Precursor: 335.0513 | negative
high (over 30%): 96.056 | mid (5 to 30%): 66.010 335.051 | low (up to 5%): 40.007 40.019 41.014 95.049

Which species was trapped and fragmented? [M-H]-
Neutral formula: C14H17BrN4O
State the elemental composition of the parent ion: C14H16BrN4O-
Annotation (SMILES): Cc1nc(C)n(CC(C)C(=O)Nc2ccc(Br)cc2)n1
Which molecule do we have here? N-(4-bromophenyl)-3-(3,5-dimethyl-1H-1,2,4-triazol-1-yl)-2-methylpropanamide
Which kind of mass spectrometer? Orbitrap ID-X, MSn scans merged into one pseudo-MS2
Which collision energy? merged NCE 20/30/40/60
